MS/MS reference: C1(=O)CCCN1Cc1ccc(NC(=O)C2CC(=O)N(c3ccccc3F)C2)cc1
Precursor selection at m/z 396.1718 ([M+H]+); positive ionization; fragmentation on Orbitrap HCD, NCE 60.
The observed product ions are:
> [69.033, 0.04] "C4H5O+"
> [70.065, 0.14] "C4H8N+"
> [98.060, 0.16] "C5H8NO+"
> [106.065, 1.00] "C7H8N+"
> [107.049, 0.04]
> [122.040, 0.02] "C7H5FN+"
> [124.055, 0.11] "C7H7FN+"
> [150.071, 0.02] "C9H9FN+"
> [160.075, 0.18] "C10H10NO+"
> [178.066, 0.08] "C10H9FNO+"
